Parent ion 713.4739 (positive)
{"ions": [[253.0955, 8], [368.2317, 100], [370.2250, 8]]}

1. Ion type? [2M+Na]+
2. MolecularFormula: C20H31N3O2
3. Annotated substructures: lactam; urea; benzene ring
4. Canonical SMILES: CCC(CC)N(CC)C(=O)NCC1CC(=O)N(C)C1c1ccccc1
5. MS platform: Bruker timsTOF Pro 2
6. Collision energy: 20/40/60 eV combined
7. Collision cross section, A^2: 278.5
